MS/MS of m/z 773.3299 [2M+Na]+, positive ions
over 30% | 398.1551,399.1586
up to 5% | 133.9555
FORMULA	C21H21N5O2
INSTRUMENT	Bruker timsTOF Pro 2
COLLISION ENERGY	60 eV
CCS	271.5
